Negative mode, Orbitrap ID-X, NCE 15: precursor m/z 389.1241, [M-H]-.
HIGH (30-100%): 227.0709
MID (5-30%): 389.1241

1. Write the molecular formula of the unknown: C20H22O8
2. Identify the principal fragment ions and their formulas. 227.0709 C14H11O3-
3. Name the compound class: Stilbenes / Stilbene glycosides
4. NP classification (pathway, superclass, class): Shikimates and Phenylpropanoids; Stilbenoids
5. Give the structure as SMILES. OCC1OC(Oc2cc(O)cc(C=Cc3ccc(O)cc3)c2)C(O)C(O)C1O
6. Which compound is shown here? Resveratrol 3-Glucoside
7. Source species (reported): Vitis vinifera, Picea sitchensis, Picea obovata, Picea koraiensis, among others
